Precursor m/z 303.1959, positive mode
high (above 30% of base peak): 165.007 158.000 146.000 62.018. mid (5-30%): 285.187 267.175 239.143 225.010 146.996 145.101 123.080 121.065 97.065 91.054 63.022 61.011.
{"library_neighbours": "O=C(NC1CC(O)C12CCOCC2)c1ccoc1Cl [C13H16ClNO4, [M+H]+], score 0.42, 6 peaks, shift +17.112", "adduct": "[M+H]+", "candidate_formulas": "C19H26O3 (+1.4 ppm), C9H24F2N6O3 (+2.7 ppm), C14H27ClN4O (+4.3 ppm), C13H27N4O2P (+4.8 ppm); 7 CHNOPSFCl formulas within 5 ppm", "formula": "C19H26O3", "fragments": "285.187 C19H25O2+; 267.175 C19H23O+; 123.080 C8H11O+; 121.065 C8H9O+; 91.054 C7H7+", "rdbe": "7", "instrument": "Orbitrap ID-X", "collision_energy": "30% (normalized)"}
